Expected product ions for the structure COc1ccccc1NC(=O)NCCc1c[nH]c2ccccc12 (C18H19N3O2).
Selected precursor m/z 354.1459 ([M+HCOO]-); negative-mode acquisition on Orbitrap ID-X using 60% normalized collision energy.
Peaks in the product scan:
41.9980 21 = CNO-
44.9976 100
107.0369 65 = C6H5NO-
122.0604 6 = C7H8NO-
129.0576 5 = C9H7N-
159.0918 79 = C10H11N2-
